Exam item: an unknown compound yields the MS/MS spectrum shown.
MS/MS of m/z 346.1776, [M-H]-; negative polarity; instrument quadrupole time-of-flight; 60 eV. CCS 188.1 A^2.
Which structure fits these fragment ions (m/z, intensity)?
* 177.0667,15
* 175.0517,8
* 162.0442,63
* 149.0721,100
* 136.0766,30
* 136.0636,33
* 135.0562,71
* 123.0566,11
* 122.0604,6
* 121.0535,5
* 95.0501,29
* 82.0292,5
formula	C18H25N3O4
smiles	CCc1ccc(C(COC)NC(=O)CCc2c(C)nc(C)[nH]c2=O)o1
